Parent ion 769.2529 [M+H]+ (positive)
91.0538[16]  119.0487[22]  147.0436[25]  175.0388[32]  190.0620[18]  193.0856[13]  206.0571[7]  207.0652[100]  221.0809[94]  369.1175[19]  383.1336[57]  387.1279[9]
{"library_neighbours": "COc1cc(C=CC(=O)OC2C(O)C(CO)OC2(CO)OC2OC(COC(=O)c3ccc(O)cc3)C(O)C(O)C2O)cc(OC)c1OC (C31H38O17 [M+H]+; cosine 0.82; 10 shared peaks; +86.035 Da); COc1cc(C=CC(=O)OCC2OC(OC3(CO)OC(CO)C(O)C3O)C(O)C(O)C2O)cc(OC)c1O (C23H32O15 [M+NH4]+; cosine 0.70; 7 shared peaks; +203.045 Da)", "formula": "C35H44O19", "precursor_ion": "C35H45O19+", "fragments": "383.1336 C18H23O9+, 221.0809 C12H13O4+, 207.0652 C11H11O4+, 175.0388 C10H7O3+, 147.0436 C9H7O2+", "diagnostic_ions": "147.0436 = coumaroyl acylium, 91.0538 = benzyl/tropylium", "class": "Phenylpropanoids and polyketides / Cinnamic acids and derivatives", "np_class": "Shikimates and Phenylpropanoids; Lignans", "smiles": "COc1cc(C=CC(=O)OCC2OC(OC3(CO)OC(CO)C(O)C3OC(=O)C=Cc3cc(OC)c(OC)c(OC)c3)C(O)C(O)C2O)cc(OC)c1O", "name": "Tenuifoliside C", "main_genus": "Polygala", "instrument": "Orbitrap ID-X", "collision_energy": "NCE 15/20/60 merged"}
